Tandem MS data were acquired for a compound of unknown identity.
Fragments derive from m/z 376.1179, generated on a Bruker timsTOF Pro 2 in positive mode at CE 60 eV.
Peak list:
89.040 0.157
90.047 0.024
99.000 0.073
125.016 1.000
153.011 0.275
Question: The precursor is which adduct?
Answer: [M+H]+
Question: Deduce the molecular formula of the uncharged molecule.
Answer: C17H18ClN5O3
Question: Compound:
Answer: N3-[1-(5-chloro-2-methylbenzoyl)pyrrolidin-3-yl]-1H-pyrazole-3,5-dicarboxamide
Question: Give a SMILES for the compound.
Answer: Cc1ccc(Cl)cc1C(=O)N1CCC(NC(=O)c2cc(C(N)=O)[nH]n2)C1
